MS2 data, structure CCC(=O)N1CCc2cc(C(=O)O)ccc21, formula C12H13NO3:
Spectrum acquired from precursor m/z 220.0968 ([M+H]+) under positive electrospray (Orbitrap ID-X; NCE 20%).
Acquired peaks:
57.0335, 2%; 120.0807, 33%; 146.0600, 6%; 164.0706, 43%; 176.1071, 6%; 220.0968, 100%
